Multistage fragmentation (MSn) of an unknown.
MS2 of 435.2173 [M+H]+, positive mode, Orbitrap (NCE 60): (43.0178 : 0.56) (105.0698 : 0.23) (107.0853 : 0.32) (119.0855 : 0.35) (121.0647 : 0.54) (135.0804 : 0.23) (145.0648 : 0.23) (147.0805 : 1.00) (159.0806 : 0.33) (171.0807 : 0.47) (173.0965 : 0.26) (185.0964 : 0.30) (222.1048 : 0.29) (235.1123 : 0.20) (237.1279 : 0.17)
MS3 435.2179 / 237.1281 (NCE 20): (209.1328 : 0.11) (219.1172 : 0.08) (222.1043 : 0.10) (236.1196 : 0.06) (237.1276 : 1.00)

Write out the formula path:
C24H32FO6+, minus C10H14O4 gives C14H18FO2+
Formula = C24H31FO6
Name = Dexamethasone acetate
Smiles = C1(O)(C(=O)COC(C)=O)C(C)CC2C3CCC4=CC(=O)C=CC4(C)C3(F)C(O)CC21C
